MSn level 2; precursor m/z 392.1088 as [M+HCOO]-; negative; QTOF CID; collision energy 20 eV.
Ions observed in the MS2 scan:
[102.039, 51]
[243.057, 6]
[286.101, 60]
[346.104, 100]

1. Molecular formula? C17H18FN3O2S
2. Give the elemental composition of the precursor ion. C18H19FN3O4S-
3. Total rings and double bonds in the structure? 10
4. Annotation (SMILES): O=C(NCc1ccc(Oc2ccc(F)cc2)nc1)N1CCSCC1
